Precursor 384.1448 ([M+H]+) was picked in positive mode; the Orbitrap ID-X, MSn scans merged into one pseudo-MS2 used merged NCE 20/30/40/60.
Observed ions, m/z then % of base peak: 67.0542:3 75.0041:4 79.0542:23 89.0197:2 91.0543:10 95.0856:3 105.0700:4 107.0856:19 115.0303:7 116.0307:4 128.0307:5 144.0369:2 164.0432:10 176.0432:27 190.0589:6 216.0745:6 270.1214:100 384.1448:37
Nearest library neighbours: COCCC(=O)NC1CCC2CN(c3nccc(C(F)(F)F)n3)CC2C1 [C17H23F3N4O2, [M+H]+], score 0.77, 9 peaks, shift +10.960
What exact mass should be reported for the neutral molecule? 383.1369
Which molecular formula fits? C17H17F4N5O
Assign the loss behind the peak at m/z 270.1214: C4H3FN2O
From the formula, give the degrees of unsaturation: 10
Structure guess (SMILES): c1(N2CC3CCCC3(COc3ncc(F)cn3)C2)ccc(C(F)(F)F)nn1
